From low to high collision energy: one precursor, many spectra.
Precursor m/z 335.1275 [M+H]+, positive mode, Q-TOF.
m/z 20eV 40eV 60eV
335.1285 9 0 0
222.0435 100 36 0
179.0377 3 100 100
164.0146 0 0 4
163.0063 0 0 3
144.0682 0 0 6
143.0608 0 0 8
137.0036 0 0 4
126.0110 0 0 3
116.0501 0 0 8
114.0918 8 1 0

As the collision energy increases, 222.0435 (C10H9ClN3O+) gives way to 179.0377 (C9H8ClN2+) as the dominant ion.
{"fragments": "222.0435 C10H9ClN3O+; 179.0377 C9H8ClN2+", "formula": "C16H19ClN4O2", "smiles": "Cn1c(CNC(=O)N2CC3C(CO)C3C2)nc2cccc(Cl)c21"}
